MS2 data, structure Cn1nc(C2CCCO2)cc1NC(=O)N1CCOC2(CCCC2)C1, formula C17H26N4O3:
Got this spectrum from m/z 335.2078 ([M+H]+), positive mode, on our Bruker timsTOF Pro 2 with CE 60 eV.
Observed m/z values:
strong (>30%): 133.0746 135.0554 136.0508 176.0821
medium (5-30%): 81.0699 83.0239 92.0493 95.0241 106.0652 118.0524 164.0818
CCS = 188.6
